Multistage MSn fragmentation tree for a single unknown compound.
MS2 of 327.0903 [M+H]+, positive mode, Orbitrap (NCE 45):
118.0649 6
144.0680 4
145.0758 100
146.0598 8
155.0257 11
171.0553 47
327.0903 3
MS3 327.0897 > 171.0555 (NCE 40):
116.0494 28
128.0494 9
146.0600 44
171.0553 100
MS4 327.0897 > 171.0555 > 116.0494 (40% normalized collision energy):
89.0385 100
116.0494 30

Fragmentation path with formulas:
C18H16ClN2O2+ -(C8H9ClO)-> C10H7N2O+ -(C2HNO)-> C8H6N+
formula: C18H15ClN2O2
smiles: COc1ccc(Cl)cc1CC(=O)Nc1cncc2ccccc12
